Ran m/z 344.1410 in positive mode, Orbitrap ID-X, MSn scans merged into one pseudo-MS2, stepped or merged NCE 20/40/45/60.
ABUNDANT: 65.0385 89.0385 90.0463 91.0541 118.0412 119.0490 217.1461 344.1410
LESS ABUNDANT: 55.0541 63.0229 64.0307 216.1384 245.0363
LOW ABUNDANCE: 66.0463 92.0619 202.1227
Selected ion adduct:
[M+H]+
Which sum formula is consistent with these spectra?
C20H22ClNO2
Annotated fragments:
217.1461 C14H19NO+; 119.0490 C8H7O+; 91.0541 C7H7+; 90.0463 C7H6+; 89.0385 C7H5+; 65.0385 C5H5+; 63.0229 C5H3+; 55.0541 C4H7+
Key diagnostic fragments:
91.0541 = benzyl/tropylium
Identified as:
2-chlorophenyl 3-[(2-methyl-1-piperidinyl)carbonyl]benzyl ether
Proposed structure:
CC1CCCCN1C(=O)c1cccc(COc2ccccc2Cl)c1
